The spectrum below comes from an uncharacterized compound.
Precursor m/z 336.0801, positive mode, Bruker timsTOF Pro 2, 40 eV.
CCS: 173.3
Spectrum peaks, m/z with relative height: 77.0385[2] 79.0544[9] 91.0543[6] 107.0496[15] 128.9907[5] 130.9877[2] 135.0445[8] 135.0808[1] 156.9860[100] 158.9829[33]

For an [M+H]+ ion, the uncharged species has mass 336.0801 - 1.0073 = 335.0728 Da.
Mass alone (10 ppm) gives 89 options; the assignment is C17H15ClFNO3, error +1.1 ppm, RDBE 10.
Top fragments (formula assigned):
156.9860 C7H3ClFO+, loss of C10H13NO2
135.0445 C8H7O2+, loss of C9H9ClFNO
128.9907 C6H3ClF+, loss of C11H13NO3
107.0496 C7H7O+, loss of C10H9ClFNO2
91.0543 C7H7+, loss of C10H9ClFNO3; benzyl/tropylium
79.0544 C6H7+, loss of C11H9ClFNO3
Assign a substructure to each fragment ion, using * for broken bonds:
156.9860 *C(=O)c1cc(Cl)ccc1F
135.0445 *OC(=O)C(*)c1ccccc1
128.9907 *c1cc(Cl)ccc1F
91.0543 *C(*)c1ccccc1
With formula C17H15ClFNO3, the structure that explains the spectrum is CCOC(=O)C(NC(=O)c1cc(Cl)ccc1F)c1ccccc1.
